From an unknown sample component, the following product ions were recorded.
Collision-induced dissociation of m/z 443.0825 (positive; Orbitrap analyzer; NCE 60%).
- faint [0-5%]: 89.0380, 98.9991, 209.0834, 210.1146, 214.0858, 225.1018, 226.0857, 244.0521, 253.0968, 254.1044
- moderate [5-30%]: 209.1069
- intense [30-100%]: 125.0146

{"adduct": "[M+H]+", "neutral_mass": "442.0754", "fragments": "226.0857 C14H12NO2+; 209.1069 C14H13N2+; 125.0146 C7H6Cl+", "formula": "C22H19ClN2O4S", "smiles": "Cc1ccc2c(c1)N(C)C(=O)c1cc(NS(=O)(=O)Cc3ccccc3Cl)ccc1O2"}
